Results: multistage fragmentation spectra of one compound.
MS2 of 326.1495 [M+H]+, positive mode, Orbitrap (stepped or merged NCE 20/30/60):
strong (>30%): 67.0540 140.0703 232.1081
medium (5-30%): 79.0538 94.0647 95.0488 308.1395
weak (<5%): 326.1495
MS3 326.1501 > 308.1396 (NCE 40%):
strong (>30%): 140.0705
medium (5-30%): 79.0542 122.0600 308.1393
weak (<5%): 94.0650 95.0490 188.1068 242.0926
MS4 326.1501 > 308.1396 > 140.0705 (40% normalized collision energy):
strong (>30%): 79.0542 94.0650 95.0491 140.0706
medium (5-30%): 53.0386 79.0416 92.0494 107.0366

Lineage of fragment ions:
C18H20N3O3+ -(H2O)-> C18H18N3O2+
Chemical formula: C18H19N3O3. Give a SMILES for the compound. COc1cccc(Cn2cccc(NC(=O)C3CC=CC3)c2=O)n1.
